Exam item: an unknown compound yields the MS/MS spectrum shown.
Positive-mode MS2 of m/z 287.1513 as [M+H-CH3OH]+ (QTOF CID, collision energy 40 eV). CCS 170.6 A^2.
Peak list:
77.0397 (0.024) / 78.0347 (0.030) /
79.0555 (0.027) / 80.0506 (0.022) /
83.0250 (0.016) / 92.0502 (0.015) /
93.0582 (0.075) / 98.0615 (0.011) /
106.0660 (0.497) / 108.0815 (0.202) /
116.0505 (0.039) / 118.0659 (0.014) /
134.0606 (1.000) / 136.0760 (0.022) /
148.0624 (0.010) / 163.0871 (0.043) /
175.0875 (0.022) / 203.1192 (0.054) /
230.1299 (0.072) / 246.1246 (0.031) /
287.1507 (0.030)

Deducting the [M+H-CH3OH]+ adduct from the precursor gives 287.1513 + 31.0189 = 318.1702 Da.
Candidates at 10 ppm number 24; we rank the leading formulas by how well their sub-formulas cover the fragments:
C16H22N4O3 +3.3 ppm, 100%
C10H23N8O2P +6.5 ppm, 100%
C9H19FN10O2 +8.1 ppm, 100%
C9H22N10OS +1.1 ppm, 99%
C11H23ClN8O +6.0 ppm, 97%
Parsimony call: C16H22N4O3 (+3.3 ppm, RDBE 8) beats C10H23N8O2P, which covers the fragments equally but needs more heteroatom kinds.
With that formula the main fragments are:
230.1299 C13H16N3O+, loss of C2H3NO
134.0606 C8H8NO+, loss of C7H11N3O
108.0815 C7H10N+, loss of C8H9N3O2
106.0660 C7H8N+, loss of C8H11N3O2
93.0582 C6H7N+, loss of C9H12N3O2
Likely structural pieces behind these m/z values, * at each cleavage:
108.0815 *C1CCN(C(*)C)CC1
Candidate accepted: COC(=O)c1oc(C(C)N2CCC(c3nnc[nH]3)CC2)cc1C, C16H22N4O3.
